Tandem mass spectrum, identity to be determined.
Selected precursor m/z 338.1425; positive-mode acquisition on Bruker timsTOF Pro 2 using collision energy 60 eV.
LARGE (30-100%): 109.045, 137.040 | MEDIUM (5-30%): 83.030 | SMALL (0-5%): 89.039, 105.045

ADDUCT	[M+H]+
FORMULA	C18H16FN5O
SMILES	Cc1cc(C(=O)N2CCn3c(nnc3-c3cccnc3)C2)ccc1F
